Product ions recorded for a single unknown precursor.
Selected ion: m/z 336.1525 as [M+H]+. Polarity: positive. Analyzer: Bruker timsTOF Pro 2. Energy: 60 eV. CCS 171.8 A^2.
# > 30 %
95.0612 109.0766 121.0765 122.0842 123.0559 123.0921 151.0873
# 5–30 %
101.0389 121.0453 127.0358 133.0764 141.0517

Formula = C17H19F2N3O2
Smiles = Cc1c[nH]c(C2(NC(=O)CCc3cc(F)ccc3F)CCOC2)n1
